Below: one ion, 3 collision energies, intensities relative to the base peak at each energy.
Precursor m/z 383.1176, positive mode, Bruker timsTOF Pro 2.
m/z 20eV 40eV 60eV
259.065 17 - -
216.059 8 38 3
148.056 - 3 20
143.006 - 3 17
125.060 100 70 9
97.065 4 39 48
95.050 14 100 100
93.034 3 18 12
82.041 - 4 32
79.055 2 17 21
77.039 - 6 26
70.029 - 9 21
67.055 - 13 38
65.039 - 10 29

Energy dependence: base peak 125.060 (C7H9O2+) at low CE -> 95.050 (C6H7O+) at high CE.
adduct: [M+H]+
formula: C18H20ClFN2O4
smiles: COCC(NC(=O)N1CCOC(c2ccc(F)c(Cl)c2)C1)c1ccco1
